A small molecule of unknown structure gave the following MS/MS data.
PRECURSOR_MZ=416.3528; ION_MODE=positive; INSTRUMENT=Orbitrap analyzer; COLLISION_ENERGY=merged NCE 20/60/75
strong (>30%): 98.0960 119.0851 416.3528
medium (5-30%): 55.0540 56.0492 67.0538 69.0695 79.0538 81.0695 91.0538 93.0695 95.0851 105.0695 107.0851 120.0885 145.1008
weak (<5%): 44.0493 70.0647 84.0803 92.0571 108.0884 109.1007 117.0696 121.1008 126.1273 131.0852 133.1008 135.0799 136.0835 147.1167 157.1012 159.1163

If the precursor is [M+H]+, then M = 416.3528 - 1.0073 = 415.3455 Da.
There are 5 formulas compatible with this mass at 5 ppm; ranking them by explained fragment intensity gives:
C27H45NO2 +1.2 ppm, 88%
C20H45N7S -0.5 ppm, 58%
C20H42FN7O +4.9 ppm, 58%
C24H46FNO3 -1.6 ppm, 49%
C22H46ClN5 +3.2 ppm, 49%
Taking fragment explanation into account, C27H45NO2 ranks highest (+1.2 ppm; RDBE 6).
Explaining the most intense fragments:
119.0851 C9H11+, loss of C18H35NO2
107.0851 C8H11+, loss of C19H35NO2
105.0695 C8H9+, loss of C19H37NO2
98.0960 C6H12N+, loss of C21H34O2
95.0851 C7H11+, loss of C20H35NO2
91.0538 C7H7+, loss of C20H39NO2
81.0695 C6H9+, loss of C21H37NO2
79.0538 C6H7+, loss of C21H39NO2
67.0538 C5H7+, loss of C22H39NO2
These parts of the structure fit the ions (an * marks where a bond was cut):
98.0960 *C1CCC(C)CN1*
67.0538 *CCC(C)C*
Solution: Hupehenine (C27H45NO2), SMILES CC1CCC2C(C)C3CCC4C(CC5C4CC(O)C4CC(O)CCC45C)C3CN2C1.
Class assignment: Lipids and lipid-like molecules > Steroids and steroid derivatives > Steroidal alkaloids
Common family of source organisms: Liliaceae
